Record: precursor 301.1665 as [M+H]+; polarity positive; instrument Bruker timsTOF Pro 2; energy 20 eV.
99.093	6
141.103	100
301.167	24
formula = C16H20N4O2
precursor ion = C16H21N4O2+
fragments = 141.103 C7H13N2O+, 99.093 C5H11N2+
groups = amide; tertiary amine; nitrile; benzene ring; piperazine
smiles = CC(=O)N1CCN(CCC(=O)Nc2ccc(C#N)cc2)CC1
